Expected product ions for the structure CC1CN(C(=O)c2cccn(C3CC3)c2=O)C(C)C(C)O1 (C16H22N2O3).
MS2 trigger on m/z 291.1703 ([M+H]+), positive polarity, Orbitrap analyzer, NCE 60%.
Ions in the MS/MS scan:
strong (>30%): 180.0656 140.0341 162.0549 [C9H8NO2+] 41.0384 [C3H5+] 122.0233 [C6H4NO2+]
medium (5-30%): 134.0598 [C8H8NO+] 106.0649 [C7H8N+] 78.0335 [C5H4N+] 91.0539 106.0284 [C6H4NO+] 109.0391 [C5H5N2O+] 79.0539 [C6H7+] 117.0570 [C8H7N+] 116.0492 [C8H6N+] 96.0441 [C5H6NO+] 112.0389 [C5H6NO2+]
